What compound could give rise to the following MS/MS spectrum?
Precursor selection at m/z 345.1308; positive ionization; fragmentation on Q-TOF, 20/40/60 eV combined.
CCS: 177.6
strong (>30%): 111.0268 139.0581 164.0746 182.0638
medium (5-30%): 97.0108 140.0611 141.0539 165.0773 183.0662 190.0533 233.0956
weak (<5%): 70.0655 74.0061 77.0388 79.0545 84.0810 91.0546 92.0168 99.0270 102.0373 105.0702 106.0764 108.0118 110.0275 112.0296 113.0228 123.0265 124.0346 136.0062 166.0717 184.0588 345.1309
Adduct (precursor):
[M+H]+
Monoisotopic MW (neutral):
344.1228
Annotated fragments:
190.0533 C7H12NO3S+; 182.0638 C9H12NOS+; 164.0746 C6H14NO2S+; 139.0581 C8H11S+; 111.0268 C6H7S+
Elemental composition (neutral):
C15H24N2O3S2
Putative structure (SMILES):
C(c1ccc(C)s1)C(C)NC(=O)N1CCS(=O)(=O)C(C)C1C
